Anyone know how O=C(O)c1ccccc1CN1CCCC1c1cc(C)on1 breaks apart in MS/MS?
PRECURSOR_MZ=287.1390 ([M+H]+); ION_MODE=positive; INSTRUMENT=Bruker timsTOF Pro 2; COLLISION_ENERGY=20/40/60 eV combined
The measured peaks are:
strong (>30%): 135.045 [C8H7O2+] 204.103 [C12H14NO2+] 287.140 [C16H19N2O3+]
medium (5-30%): 70.066 [C4H8N+] 77.039 [C6H5+] 79.055 [C6H7+] 136.076 [C8H10NO+] 269.129 [C16H17N2O2+]
Ion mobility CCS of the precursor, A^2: 160.8
